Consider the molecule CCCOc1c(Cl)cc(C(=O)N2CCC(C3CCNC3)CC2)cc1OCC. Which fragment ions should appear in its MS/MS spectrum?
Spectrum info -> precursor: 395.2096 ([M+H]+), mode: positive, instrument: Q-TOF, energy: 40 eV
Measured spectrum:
Mz 241.0637 Int 8 C12H14ClO3+ / Mz 199.0168 Int 100 / Mz 170.9855 Int 31 / Mz 142.9901 Int 2
